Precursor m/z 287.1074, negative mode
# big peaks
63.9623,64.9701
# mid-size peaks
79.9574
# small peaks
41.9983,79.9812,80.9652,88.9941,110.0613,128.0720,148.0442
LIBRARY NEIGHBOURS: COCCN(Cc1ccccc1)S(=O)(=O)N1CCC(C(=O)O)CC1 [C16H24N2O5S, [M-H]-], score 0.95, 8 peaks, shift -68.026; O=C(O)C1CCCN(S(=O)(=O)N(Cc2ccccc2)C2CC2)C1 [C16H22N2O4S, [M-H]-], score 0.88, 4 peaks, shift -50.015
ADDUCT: [M-H]-
CANDIDATE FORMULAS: C12H20N2O4S (+1.0 ppm), C20H16O2 (-1.2 ppm), C13H16N6S (-3.6 ppm), C15H19F3S (-4.4 ppm); 19 CHNOPSFCl formulas within 5 ppm
FORMULA: C12H20N2O4S
GROUPS: carboxylic acid, sulfonamide, piperidine
NAME: 1-[bis(prop-2-en-1-yl)sulfamoyl]piperidine-4-carboxylic acid
SMILES: C=CCN(CC=C)S(=O)(=O)N1CCC(C(=O)O)CC1
INSTRUMENT: Orbitrap ID-X
COLLISION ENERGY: 60% (normalized)
